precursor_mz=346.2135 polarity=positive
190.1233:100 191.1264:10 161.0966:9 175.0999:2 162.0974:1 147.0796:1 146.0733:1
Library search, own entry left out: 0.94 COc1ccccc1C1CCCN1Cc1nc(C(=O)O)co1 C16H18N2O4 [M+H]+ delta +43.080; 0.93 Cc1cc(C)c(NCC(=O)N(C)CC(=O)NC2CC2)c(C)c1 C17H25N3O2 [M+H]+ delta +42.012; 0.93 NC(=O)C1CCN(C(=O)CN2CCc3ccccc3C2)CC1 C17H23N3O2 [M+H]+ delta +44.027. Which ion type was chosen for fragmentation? [M+H]+. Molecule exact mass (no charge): 345.2052. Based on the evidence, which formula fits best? C19H27N3O3. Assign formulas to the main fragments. 190.1233 C12H16NO+, 161.0966 C11H13O+. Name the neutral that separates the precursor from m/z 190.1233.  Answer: C7H12N2O2. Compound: 1-[2-(6-methoxy-2,3,4,5-tetrahydro-1H-3-benzazepin-3-yl)acetyl]piperidine-3-carboxamide. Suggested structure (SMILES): COc1cccc2c1CCN(CC(=O)N1CCCC(C(N)=O)C1)CC2. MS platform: Bruker timsTOF Pro 2. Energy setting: 40 eV.
